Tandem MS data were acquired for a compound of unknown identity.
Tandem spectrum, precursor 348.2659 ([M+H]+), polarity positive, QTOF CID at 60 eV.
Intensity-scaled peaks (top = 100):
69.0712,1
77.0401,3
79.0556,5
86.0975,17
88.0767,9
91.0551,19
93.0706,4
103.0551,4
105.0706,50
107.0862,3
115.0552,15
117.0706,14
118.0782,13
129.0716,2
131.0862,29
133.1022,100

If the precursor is [M+H]+, then M = 348.2659 - 1.0073 = 347.2586 Da.
Q: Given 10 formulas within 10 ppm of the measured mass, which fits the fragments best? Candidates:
C17H34FN3O3 +0.6 ppm, 17%
C20H33N3O2 +3.9 ppm, 96%
C25H33N -7.7 ppm, 93%
C13H30FN9O +8.3 ppm, 19%
m/z 88.0767 is explained by C20H33N3O2 as C4H10NO+; no subformula of C25H33N matches it.
Going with C20H33N3O2 here - most fragments fit it, +3.9 ppm off, RDBE 6.
So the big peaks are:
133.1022 C10H13+, loss of C10H21N3O2
131.0862 C10H11+, loss of C10H23N3O2
117.0706 C9H9+, loss of C11H25N3O2
115.0552 C9H7+, loss of C11H27N3O2
105.0706 C8H9+, loss of C12H25N3O2
91.0551 C7H7+, loss of C13H27N3O2; benzyl/tropylium
86.0975 C5H12N+, loss of C15H22N2O2
Fragments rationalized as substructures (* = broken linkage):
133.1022 *C(C)c1cc(C)ccc1C
131.0862 *C(C)c1cc(C)ccc1C
105.0706 *c1cc(C)ccc1C
86.0975 *NCC(*)(C)CC
So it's c1c(C)ccc(C)c1C(C)NC(=O)NCC(C)(CC)N1CCOCC1, which fits C20H33N3O2.
Alternative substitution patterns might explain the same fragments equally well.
